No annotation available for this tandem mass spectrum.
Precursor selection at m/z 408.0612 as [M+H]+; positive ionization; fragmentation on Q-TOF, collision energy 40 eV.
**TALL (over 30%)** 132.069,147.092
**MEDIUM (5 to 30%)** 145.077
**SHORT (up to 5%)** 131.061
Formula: C18H18ClN3O2S2
Smiles: Cc1ccnc(C(NS(=O)(=O)c2c(C)sc3ccc(Cl)cc23)C2CC2)n1
